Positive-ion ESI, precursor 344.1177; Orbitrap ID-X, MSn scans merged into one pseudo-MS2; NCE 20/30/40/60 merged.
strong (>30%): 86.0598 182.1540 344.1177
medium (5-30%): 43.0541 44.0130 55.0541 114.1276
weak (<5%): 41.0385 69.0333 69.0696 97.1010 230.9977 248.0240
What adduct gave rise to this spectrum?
[M+H]+
Which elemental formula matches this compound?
C17H23Cl2NO2
What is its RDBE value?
6
Substructure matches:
amide; benzene ring; aryl chloride
Structure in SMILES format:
O=C(CCCOc1ccc(Cl)cc1Cl)NC1CCCCCC1
